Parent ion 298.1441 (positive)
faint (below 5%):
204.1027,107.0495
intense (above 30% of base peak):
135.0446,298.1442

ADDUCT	[M+H]+
FORMULA	C18H19NO3
FRAGMENTS	204.1027 C12H14NO2+, 135.0446 C8H7O2+
GROUPS	amide, phenol, benzene ring, pyrrolidine
SMILES	Cc1ccc(C(=O)N2CCC(Oc3ccccc3)C2)cc1O
INSTRUMENT	Bruker timsTOF Pro 2
COLLISION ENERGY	20 eV
CCS	170.5
